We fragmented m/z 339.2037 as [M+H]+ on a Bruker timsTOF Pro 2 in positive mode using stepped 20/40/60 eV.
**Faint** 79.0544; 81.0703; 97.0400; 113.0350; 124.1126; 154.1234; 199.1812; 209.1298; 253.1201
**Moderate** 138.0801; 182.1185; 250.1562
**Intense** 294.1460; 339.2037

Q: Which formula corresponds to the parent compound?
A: C16H26N4O4
Q: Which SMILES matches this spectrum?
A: Cc1nn(CC(=O)N2CC3(CCCC3)OCC2CN(C)C)c(=O)o1
